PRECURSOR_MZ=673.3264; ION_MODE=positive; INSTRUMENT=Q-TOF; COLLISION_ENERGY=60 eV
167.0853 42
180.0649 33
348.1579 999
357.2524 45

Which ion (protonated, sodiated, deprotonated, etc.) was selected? [2M+Na]+
What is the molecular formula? C20H23NO3
Total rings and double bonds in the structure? 10
What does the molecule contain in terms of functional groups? amide; benzene ring
Putative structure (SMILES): C(=O)(COC(c1ccccc1)c1ccccc1)NCC1CCCO1
Compound: 2-(diphenylmethoxy)-N-[(oxolan-2-yl)methyl]acetamide
